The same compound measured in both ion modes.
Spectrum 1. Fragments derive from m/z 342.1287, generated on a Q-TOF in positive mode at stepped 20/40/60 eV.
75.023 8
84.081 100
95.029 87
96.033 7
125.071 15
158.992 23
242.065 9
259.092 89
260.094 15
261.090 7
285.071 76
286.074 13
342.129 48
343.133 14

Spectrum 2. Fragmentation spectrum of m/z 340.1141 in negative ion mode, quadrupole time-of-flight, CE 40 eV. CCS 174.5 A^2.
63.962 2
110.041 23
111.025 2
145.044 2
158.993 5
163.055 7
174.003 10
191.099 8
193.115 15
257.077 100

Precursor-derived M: 341.1214 from 342.1287 as [M+H]+, 341.1214 from 340.1141 as [M-H]-.
1. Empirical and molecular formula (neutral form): C15H20FN3O3S
2. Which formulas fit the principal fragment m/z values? from the [M+H]+ precursor, 285.071 C12H14FN2O3S+, 259.092 C11H16FN2O2S+, 158.992 C6H4FO2S+, 95.029 C6H4F+, 84.081 C5H10N+
3. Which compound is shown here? 3-(3-fluorobenzenesulfonamido)-N-(prop-2-en-1-yl)piperidine-1-carboxamide
4. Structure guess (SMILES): C=CCNC(=O)N1CCCC(NS(=O)(=O)c2cccc(F)c2)C1
